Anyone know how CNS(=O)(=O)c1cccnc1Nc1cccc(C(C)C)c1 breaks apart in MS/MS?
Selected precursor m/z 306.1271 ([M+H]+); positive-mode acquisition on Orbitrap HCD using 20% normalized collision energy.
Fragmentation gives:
strong (>30%): 306.127 [C15H20N3O2S+]
medium (5-30%): 233.038 [C11H9N2O2S+] 275.085 [C14H15N2O2S+]
weak (<5%): 169.076 [C11H9N2+] 227.118
